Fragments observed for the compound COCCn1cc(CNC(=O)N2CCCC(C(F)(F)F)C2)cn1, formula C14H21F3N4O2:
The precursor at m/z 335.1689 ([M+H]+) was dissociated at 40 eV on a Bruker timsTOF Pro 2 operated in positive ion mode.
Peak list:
30-100% at m/z 127.0872 / 139.0872 / 180.0637 / 182.0930.
5-30% at m/z 81.0456 / 95.0610 / 97.0452 / 107.0607 / 117.0515 / 137.0577 / 150.0667.
0-5% at m/z 77.0204 / 109.0766.
CCS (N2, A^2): 174.0
